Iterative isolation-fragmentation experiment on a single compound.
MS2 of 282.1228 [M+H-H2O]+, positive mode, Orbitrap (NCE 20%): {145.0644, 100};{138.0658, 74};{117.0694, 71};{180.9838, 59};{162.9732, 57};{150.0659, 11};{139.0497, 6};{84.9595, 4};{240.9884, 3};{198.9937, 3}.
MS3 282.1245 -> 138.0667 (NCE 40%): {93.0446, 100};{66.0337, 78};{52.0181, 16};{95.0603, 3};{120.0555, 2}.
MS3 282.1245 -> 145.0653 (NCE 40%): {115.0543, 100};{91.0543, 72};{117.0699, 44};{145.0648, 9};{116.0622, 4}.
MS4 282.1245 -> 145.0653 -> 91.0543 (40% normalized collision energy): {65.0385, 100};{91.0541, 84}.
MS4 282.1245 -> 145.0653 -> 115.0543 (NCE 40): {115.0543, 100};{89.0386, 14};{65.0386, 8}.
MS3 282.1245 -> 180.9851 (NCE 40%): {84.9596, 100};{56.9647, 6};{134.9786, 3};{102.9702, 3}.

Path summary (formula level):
C16H16N3O2+ -(C10H8O)-> C6H8N3O+
C16H16N3O2+ -(C6H7N3O)-> C10H9O+ -(C3H2O)-> C7H7+
C16H16N3O2+ -(C6H7N3O)-> C10H9O+ -(CH2O)-> C9H7+
{"formula": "C16H17N3O3", "smiles": "Cc1cc(C(=O)NCC(Cc2ccccc2)C(=O)O)ncn1"}
